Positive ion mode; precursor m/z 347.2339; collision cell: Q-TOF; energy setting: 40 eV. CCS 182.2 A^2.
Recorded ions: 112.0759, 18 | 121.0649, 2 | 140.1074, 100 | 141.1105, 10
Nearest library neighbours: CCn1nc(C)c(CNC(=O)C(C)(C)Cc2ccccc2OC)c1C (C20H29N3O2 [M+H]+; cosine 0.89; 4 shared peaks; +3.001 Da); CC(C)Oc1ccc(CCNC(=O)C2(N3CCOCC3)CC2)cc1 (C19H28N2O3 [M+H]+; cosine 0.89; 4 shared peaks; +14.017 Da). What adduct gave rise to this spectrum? [M+H]+. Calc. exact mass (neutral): 346.2256. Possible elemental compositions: C13H30N8OS (+0.9 ppm), C18H35O4P (-1.9 ppm), C20H30N2O3 (+2.8 ppm), C18H32F2N2S (+3.5 ppm), C15H31ClN6O (+5.3 ppm); 20 CHNOPSFCl formulas within 10 ppm. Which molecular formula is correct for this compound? C20H30N2O3. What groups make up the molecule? amide, methoxy, tertiary amine, benzene ring, morpholine. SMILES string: COc1ccc(C(C)(C)CNC(=O)C2(N3CCOCC3)CCC2)cc1.
